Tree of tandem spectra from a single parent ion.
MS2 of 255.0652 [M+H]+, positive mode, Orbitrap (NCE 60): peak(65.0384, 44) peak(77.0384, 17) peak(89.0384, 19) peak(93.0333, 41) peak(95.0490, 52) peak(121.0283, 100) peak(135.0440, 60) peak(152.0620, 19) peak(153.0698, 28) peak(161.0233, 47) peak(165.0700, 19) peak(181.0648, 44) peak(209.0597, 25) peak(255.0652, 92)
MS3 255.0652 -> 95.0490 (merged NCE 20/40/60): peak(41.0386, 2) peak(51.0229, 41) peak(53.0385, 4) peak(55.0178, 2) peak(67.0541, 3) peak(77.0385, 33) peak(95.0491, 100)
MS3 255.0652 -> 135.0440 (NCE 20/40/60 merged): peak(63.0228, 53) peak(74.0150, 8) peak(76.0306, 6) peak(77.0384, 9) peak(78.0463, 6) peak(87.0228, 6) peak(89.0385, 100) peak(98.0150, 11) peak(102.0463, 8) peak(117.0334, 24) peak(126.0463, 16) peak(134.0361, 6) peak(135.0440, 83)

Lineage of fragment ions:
C15H11O4+ -(C9H4O3)-> C6H7O+
Formula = C15H10O4
Class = Flavonoids
Smiles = O=c1cc(-c2ccc(O)c(O)c2)oc2ccccc12
Name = 3',4'-Dihydroxyflavone
